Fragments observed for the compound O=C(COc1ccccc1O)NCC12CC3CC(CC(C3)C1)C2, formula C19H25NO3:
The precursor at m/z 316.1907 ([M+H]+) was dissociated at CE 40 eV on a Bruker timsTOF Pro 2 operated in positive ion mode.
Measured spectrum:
79.0544 9 C6H7+ | 81.0701 15 C6H9+ |
91.0541 7 C7H7+ | 93.0700 31 C7H9+ |
107.0497 9 C7H7O+ | 107.0861 24 C8H11+ |
121.1016 12 C9H13+ | 135.1175 100 C10H15+ |
148.1253 9 C11H16+ | 149.1332 87 C11H17+ |
192.1389 11 C12H18NO+ | 316.1905 11 C19H26NO3+
CCS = 182.1
